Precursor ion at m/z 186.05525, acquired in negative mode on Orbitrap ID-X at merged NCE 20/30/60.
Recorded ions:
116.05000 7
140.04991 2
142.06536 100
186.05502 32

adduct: [M-H]-
neutral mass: 187.0633
formula: C11H9NO2
class: Indoles and derivatives
smiles: c1(C=CC(=O)O)c[nH]c2ccccc12
name: 3-Indoleacrylic acid
reported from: Chondria atropurpurea
